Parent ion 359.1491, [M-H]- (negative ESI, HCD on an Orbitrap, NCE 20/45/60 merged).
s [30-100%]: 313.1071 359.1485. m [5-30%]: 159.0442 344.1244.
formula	C20H24O6
fragments	344.1244 C19H20O6-; 313.1071 C18H17O5-; 159.0442 C10H7O2-
np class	Shikimates and Phenylpropanoids / Lignans / Arylnaphthalene and aryltetralin lignans
smiles	COc1cc(C2c3cc(O)c(OC)cc3CC(CO)C2CO)ccc1O
name	Isolariciresinol
reported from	Rubia yunnanensis, Taxus cuspidata and 28 more
